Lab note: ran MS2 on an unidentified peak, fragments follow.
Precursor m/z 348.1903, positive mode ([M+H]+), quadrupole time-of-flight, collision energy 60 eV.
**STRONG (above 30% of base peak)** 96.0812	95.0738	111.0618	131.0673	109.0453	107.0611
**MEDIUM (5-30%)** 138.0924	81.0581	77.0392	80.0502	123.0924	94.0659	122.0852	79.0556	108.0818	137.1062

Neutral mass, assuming [M+H]+: 348.1903 - 1.0073 = 347.1830 Da.
Mass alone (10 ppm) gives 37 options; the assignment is C16H24F3N3O2, error +2.8 ppm, RDBE 5.
MS2 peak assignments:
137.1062 C8H13N2+, loss of C8H12F3NO2
131.0673 C7H9F2+, loss of C9H16FN3O2
109.0453 C7H6F+, loss of C9H19F2N3O2
96.0812 C6H10N+, loss of C10H15F3N2O2
95.0738 C6H9N+, loss of C10H16F3N2O2
81.0581 C5H7N+, loss of C11H18F3N2O2
The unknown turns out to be 3-[1-(3,5-dimethyl-1,2-oxazol-4-yl)propan-2-yl]-1-[4-(trifluoromethyl)cyclohexyl]urea; its formula is C16H24F3N3O2 and its SMILES is Cc1noc(C)c1CC(C)NC(=O)NC1CCC(C(F)(F)F)CC1.
Similar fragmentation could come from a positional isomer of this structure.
